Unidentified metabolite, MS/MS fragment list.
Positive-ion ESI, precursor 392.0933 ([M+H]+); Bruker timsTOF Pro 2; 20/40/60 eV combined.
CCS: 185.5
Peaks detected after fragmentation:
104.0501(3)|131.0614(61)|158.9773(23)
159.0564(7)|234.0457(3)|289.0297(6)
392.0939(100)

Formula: C19H19Cl2N3O2
Smiles: C(O)CCN(Cc1ccc(Cl)c(Cl)c1)C(=O)Cc1c[nH]c2ncccc12
